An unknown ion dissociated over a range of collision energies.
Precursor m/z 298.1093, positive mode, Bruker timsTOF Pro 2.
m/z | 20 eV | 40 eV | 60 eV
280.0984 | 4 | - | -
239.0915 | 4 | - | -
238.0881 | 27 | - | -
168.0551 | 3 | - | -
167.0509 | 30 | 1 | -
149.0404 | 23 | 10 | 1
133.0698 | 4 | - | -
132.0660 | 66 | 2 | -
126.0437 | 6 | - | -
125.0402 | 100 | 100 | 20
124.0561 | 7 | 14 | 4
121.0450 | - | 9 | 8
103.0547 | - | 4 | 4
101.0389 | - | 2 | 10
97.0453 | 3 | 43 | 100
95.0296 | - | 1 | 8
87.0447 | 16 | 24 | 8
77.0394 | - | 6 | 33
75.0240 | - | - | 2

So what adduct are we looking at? [M+H]+. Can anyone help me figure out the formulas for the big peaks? 238.0881 C12H13FNO3+; 167.0509 C9H8FO2+; 149.0404 C9H6FO+; 132.0660 C5H10NO3+; 124.0561 C7H7FN+; 101.0389 C8H5+; 97.0453 C6H6F+; 87.0447 C4H7O2+. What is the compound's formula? C14H16FNO5. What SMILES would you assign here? O=C(O)CC(NC(=O)C1COCCO1)c1ccc(F)cc1.
